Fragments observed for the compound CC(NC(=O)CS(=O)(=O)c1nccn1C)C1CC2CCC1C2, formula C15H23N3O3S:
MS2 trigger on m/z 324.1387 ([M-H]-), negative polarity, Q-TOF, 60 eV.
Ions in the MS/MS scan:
large, >30%: 76.9706 [CHO2S-]; 78.9867 [CH3O2S-]; 63.9628 [O2S-] | medium, 5-30%: 81.0466 [C4H5N2-]; 159.0232 [C5H7N2O2S-] | small, <5%: 118.0383
Ion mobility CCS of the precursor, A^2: 176.9
